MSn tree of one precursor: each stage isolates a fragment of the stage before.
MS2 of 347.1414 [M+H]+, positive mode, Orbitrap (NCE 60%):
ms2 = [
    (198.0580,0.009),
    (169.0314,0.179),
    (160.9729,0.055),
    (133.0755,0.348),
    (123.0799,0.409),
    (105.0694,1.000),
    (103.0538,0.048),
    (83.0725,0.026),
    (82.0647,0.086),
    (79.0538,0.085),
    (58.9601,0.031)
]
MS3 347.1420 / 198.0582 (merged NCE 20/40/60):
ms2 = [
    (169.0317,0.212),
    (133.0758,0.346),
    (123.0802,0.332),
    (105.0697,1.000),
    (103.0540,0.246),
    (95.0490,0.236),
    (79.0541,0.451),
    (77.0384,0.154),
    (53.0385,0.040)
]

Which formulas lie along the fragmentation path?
C18H23N2O3S+, minus C9H11NO gives C9H12NO2S+
formula	C18H22N2O3S
smiles	Cc1ccc(S(=O)(=O)N2CCCC(Oc3ccncc3)C2)c(C)c1
